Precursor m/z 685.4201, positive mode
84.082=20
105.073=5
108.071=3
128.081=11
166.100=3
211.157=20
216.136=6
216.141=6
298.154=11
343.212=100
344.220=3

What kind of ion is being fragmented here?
[2M+H]+
What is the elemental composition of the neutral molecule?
C19H26N4O2
Identify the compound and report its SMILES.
C1CCC(c2nnc(CN(C)C)o2)N(C(=O)Cc2ccccc2C)C1
MS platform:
Bruker timsTOF Pro 2
Energy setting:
40 eV
CCS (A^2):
249.9
